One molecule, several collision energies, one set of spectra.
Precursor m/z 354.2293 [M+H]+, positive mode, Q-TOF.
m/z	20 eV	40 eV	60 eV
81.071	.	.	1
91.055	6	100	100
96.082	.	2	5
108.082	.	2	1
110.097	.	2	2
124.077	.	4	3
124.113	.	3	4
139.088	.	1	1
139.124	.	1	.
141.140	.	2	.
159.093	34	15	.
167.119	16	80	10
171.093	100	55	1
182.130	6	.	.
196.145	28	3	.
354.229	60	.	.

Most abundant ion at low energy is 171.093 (C11H11N2+); at high energy it is 91.055 (C7H7+).
FRAGMENTS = 196.145 C10H18N3O+; 171.093 C11H11N2+; 167.119 C9H15N2O+; 159.093 C10H11N2+; 91.055 C7H7+
FORMULA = C20H27N5O
SMILES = C(NC(=O)N1CCC2(CCN(C)C2)C1)c1cnn(Cc2ccccc2)c1
